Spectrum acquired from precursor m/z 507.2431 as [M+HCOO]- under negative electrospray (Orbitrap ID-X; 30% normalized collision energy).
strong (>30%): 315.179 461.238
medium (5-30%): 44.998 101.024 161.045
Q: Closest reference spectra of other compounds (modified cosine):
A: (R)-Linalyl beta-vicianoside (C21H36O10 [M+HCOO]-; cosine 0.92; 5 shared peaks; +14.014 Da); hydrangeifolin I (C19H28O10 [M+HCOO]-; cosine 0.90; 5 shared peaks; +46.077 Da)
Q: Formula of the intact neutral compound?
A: C22H38O10
Q: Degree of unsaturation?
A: 4
Q: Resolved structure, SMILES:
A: C1(O)C(OCC2CCC3CC2C3(C)C)OC(COC2OC(C)C(O)C(O)C2O)C(O)C1O
